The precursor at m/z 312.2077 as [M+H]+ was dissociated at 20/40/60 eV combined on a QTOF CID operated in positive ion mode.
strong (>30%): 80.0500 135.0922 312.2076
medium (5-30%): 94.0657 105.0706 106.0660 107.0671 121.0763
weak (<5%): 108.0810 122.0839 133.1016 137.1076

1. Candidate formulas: C19H25N3O (+2.1 ppm), C13H27F2N3O3 (-5.2 ppm), C14H31FNO3P (-6.9 ppm), C13H30ClN3O3 (+9.2 ppm); 16 CHNOPSFCl formulas within 10 ppm
2. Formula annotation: C19H25N3O
3. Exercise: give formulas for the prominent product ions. 137.1076 C8H13N2+; 135.0922 C8H11N2+; 122.0839 C7H10N2+; 121.0763 C7H9N2+; 106.0660 C7H8N+; 105.0706 C8H9+; 94.0657 C6H8N+; 80.0500 C5H6N+
4. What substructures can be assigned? urea, benzene ring, pyridine
5. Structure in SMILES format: Cc1cccc(C(C)CNC(=O)N(C)C(C)c2ccncc2)c1
